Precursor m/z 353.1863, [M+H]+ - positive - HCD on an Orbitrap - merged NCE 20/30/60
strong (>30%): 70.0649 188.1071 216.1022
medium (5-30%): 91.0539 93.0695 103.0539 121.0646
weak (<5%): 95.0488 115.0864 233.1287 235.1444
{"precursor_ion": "C21H25N2O3+", "fragments": "216.1022 C13H14NO2+; 188.1071 C12H14NO+; 121.0646 C8H9O+; 103.0539 C8H7+; 95.0488 C6H7O+; 93.0695 C7H9+; 91.0539 C7H7+; 70.0649 C4H8N+", "formula": "C21H24N2O3", "rdbe": "11", "smiles": "CC(NC(=O)C1CCCN1C(=O)Cc1ccccc1)c1cccc(O)c1"}
